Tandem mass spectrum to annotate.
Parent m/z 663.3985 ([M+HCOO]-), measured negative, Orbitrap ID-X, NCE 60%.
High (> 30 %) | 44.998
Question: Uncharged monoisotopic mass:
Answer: 618.4006
Question: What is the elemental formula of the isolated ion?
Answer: C35H51N8O5-
Question: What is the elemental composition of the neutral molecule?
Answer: C34H50N8O3
Question: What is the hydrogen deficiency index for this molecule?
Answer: 14
Question: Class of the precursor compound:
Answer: Organoheterocyclic compounds / Pteridines and derivatives
Question: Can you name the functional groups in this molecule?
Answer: amide; lactam; methoxy; tertiary amine; aniline nitrogen; benzene ring; piperazine
Question: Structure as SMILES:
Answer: CCC1C(=O)N(C)c2cnc(Nc3ccc(C(=O)NC4CCC(N5CCN(CC6CC6)CC5)CC4)cc3OC)nc2N1C(C)C
Question: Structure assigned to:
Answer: Volasertib
